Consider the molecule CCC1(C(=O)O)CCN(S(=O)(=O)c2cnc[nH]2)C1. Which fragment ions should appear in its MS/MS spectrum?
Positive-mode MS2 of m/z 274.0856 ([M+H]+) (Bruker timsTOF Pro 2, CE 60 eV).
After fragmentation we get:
mz <- c(67.0291, 67.0423, 68.0496, 69.0571, 79.0541, 80.0497, 81.0557, 82.0653, 87.0017, 96.0807, 97.0886, 98.0969, 130.9912)
intensity <- c(5, 6, 12, 3, 3, 3, 2, 100, 5, 9, 3, 19, 10)
ion <- c("C3H3N2+", "C4H5N+", "C4H6N+", "C4H7N+", "C6H7+", "C5H6N+", "C5H7N+", "C5H8N+", "C2H3N2S+", "C6H10N+", "C6H11N+", "C6H12N+", "C3H3N2O2S+")
CCS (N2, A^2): 158.2
